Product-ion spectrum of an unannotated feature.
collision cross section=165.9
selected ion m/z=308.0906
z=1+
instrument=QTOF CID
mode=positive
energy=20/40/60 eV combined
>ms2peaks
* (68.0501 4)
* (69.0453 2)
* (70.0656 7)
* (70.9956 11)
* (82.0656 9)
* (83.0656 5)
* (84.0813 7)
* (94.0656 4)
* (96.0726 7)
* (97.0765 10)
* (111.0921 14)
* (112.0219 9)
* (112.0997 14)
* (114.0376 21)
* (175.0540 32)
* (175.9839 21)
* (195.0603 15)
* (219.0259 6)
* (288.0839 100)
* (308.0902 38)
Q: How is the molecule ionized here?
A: [M+H]+
Q: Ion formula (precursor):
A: C11H19FN3O2S2+
Q: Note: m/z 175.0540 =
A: C6H11N2O2S+
Q: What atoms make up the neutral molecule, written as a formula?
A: C11H18FN3O2S2
Q: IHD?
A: 4
Q: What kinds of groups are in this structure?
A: secondary amine, sulfonamide, thiazole
Q: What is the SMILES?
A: Cc1nc(C)c(S(=O)(=O)N2CCNCC(C)(F)C2)s1
Q: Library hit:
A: 1-[(2,4-dimethyl-1,3-thiazol-5-yl)sulfonyl]-6-fluoro-6-methyl-1,4-diazepane
